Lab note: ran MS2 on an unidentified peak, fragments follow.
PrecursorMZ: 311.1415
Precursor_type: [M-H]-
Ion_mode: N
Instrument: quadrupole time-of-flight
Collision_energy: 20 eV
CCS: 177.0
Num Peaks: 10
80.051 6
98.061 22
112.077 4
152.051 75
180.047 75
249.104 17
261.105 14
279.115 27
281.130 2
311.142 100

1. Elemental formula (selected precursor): C15H20FN2O4-
2. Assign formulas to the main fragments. 279.115 C14H16FN2O3-, 261.105 C14H14FN2O2-, 249.104 C13H14FN2O2-, 180.047 C9H7FNO2-, 152.051 C8H7FNO-, 112.077 C6H10NO-, 98.061 C5H8NO-, 80.051 C5H6N-
3. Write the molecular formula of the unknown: C15H21FN2O4
4. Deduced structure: O=C(NCc1ccc(OC)c(F)c1)N1CC(OC)CC1CO
